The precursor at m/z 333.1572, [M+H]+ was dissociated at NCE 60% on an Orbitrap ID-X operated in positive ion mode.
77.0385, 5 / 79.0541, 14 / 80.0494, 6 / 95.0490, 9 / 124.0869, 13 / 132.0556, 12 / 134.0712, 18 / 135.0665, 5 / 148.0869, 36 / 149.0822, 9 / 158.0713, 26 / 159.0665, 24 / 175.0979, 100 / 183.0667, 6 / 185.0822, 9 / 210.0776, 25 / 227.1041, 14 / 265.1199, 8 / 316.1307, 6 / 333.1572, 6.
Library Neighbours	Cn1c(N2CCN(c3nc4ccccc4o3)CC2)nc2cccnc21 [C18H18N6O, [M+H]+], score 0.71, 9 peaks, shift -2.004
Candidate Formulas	C17H16N8 (+0.4 ppm), C16H20F4N2O (-3.8 ppm), C15H28Cl2F2O (+4.2 ppm); 23 CHNOPSFCl formulas within 5 ppm
Formula	C17H16N8
Groups	aniline nitrogen; benzene ring; imidazole; pyrazole; pyrimidine
Smiles	c1cc(Nc2cc(C3CC3)[nH]n2)nc(Nc2ccc3nc[nH]c3c2)n1
